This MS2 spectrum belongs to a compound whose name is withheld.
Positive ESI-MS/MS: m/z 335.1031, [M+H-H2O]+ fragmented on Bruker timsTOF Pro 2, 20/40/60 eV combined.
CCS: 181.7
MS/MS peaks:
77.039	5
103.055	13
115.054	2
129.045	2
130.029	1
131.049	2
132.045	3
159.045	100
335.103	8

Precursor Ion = C19H15N2O4+
Fragments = 159.045 C10H7O2+; 103.055 C8H7+; 77.039 C6H5+
Diagnostic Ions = 77.039 = phenyl
Formula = C19H16N2O5
Groups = ester, amide, benzene ring, furan
Smiles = Cc1c(C(=O)OCC(=O)Nc2ccccc2C(N)=O)oc2ccccc12
